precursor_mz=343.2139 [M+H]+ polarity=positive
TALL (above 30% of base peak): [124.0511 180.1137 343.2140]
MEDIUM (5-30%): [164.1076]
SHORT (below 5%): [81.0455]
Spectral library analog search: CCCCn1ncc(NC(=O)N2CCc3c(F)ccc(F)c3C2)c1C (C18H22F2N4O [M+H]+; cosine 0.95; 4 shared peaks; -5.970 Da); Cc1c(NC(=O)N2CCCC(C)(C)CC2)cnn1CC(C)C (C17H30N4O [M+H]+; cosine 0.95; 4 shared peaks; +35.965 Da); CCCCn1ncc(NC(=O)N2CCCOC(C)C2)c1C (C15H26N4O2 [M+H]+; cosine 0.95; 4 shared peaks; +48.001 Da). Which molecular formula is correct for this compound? C19H26N4O2. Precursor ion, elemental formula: C19H27N4O2+. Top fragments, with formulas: 180.1137 C9H14N3O+; 164.1076 C10H14NO+; 124.0511 C5H6N3O+. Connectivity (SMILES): CCCCn1ncc(NC(=O)N2Cc3ccccc3OCC2C)c1C. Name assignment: N-(1-butyl-5-methyl-1H-pyrazol-4-yl)-3-methyl-2,3,4,5-tetrahydro-1,4-benzoxazepine-4-carboxamide. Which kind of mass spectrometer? Bruker timsTOF Pro 2. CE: 20/40/60 eV combined. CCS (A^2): 187.4.
